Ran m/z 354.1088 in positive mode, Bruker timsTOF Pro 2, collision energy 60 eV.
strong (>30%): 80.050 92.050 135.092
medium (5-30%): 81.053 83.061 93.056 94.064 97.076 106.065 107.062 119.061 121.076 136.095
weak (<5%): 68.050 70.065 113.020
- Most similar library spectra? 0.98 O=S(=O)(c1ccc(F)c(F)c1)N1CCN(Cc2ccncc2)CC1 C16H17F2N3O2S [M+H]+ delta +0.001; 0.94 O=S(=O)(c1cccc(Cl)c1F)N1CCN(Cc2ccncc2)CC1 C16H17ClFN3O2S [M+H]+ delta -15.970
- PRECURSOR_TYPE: [M+H]+
- What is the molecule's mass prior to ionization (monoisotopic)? 353.1010
- Which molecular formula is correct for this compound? C16H17F2N3O2S
- Precursor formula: C16H18F2N3O2S+
- Candidate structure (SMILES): S(=O)(=O)(c1ccc(F)cc1F)N1CCN(Cc2ccncc2)CC1
